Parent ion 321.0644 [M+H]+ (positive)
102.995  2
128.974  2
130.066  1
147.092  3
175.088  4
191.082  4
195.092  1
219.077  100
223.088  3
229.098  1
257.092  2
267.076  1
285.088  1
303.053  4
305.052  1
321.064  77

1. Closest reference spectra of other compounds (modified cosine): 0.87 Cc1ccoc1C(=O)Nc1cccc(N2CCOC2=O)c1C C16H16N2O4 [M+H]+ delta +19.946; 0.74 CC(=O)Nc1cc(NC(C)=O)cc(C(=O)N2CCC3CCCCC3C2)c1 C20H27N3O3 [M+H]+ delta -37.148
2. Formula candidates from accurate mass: C8H19Cl2N4O3P (-0.2 ppm), C15H13ClN2O4 (+2.3 ppm), C13H9FN4O5 (+4.5 ppm), C9H14ClN6O3P (+5.5 ppm); 90 CHNOPSFCl formulas within 10 ppm
3. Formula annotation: C15H13ClN2O4
4. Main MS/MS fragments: 303.053 C15H12ClN2O3+, 219.077 C11H11N2O3+, 191.082 C10H11N2O2+
5. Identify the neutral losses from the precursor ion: H2O (water) to 303.053
6. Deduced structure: Cc1c(NC(=O)c2ccc(Cl)o2)cccc1N1CCOC1=O
7. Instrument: Bruker timsTOF Pro 2
8. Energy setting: 20 eV
9. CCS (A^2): 170.0
